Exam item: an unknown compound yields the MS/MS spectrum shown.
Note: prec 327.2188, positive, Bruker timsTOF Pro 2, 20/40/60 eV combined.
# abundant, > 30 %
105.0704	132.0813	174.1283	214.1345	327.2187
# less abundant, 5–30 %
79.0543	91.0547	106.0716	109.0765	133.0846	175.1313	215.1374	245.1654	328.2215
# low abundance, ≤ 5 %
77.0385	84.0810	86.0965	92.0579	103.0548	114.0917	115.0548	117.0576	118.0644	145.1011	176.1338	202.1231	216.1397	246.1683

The [M+H]+ assignment implies a neutral mass of 327.2188 - 1.0073 = 326.2115 Da.
10 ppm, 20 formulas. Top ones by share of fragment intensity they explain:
C16H27FN4O2 -0.9 ppm, 64%
C17H31N2O2P -2.4 ppm, 64%
C19H26N4O +2.6 ppm, 85%
C12H23FN10 +7.4 ppm, 83%
On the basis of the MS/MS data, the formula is C19H26N4O (+2.6 ppm; 9 rings and double bonds).
Proposed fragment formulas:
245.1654 C15H21N2O+, loss of C4H6N2
214.1345 C13H16N3+, loss of C6H11NO
174.1283 C12H16N+, loss of C7H11N3O
132.0813 C9H10N+, loss of C10H17N3O
109.0765 C6H9N2+, loss of C13H18N2O
105.0704 C8H9+, loss of C11H18N4O
103.0548 C8H7+, loss of C11H20N4O
91.0547 C7H7+, loss of C12H20N4O; benzyl/tropylium
79.0543 C6H7+, loss of C13H20N4O
So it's Cc1cnn(CCNC(C(=O)N2CCCCC2)c2ccccc2)c1, which fits C19H26N4O.
